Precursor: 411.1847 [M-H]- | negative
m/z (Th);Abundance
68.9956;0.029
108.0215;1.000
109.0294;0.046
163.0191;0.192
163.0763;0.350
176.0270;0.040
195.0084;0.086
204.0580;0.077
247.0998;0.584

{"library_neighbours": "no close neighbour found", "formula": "C24H29ClN2O2", "precursor_ion": "C24H28ClN2O2-", "groups": "secondary amine; benzene ring; indole; aryl chloride", "smiles": "CC(C)(Cc1c[nH]c2ccc(Cl)cc12)NCCOc1ccccc1OCC1CC1", "instrument": "Orbitrap ID-X", "collision_energy": "NCE 45"}
